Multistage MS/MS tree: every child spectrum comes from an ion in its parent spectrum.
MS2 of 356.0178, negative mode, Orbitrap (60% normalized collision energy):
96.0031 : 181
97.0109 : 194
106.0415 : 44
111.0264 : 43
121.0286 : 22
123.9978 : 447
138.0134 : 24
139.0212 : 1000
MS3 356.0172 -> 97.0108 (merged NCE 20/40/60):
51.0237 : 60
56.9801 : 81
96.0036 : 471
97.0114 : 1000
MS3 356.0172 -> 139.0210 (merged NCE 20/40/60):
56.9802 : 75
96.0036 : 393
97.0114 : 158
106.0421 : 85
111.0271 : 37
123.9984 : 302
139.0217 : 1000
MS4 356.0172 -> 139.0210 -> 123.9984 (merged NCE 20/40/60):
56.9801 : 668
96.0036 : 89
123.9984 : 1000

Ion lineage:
C15H15ClNO3S2- -(C10H10ClNO3S)-> C5H5S-
Precursor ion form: [M-H]-. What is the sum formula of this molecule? C15H16ClNO3S2. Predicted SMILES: CC(=O)c1ccc(CCNS(=O)(=O)c2cccc(Cl)c2C)s1.
